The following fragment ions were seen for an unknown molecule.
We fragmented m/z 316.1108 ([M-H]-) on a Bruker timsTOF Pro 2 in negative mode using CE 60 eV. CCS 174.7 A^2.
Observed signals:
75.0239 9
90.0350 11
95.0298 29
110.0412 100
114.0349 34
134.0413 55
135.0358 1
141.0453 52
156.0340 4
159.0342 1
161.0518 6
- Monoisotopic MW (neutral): 317.1176
- Precursor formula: C16H15FN3O3-
- Main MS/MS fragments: 161.0518 C9H6FN2-, 141.0453 C9H5N2-, 95.0298 C6H4F-, 90.0350 C6H4N-, 75.0239 C6H3-
- Can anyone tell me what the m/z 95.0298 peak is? C6H4F-
- Identify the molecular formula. C16H16FN3O3
- Putative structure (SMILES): O=C(O)CC1CCCN1C(=O)c1cnn(-c2ccccc2F)c1
